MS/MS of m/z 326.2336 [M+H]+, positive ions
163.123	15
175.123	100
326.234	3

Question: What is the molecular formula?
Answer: C19H27N5
Question: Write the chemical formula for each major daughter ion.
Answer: 175.123 C11H15N2+; 163.123 C10H15N2+
Question: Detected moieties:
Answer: pyridine; pyrrolidine; pyrimidine
Question: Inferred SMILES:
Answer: Cc1ccc(CNc2nccc(C(C)(C)C)n2)c(N2CCCC2)n1
Question: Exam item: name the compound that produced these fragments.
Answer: 4-tert-butyl-N-{[6-methyl-2-(pyrrolidin-1-yl)pyridin-3-yl]methyl}pyrimidin-2-amine
Question: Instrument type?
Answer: Orbitrap ID-X
Question: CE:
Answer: NCE 20%
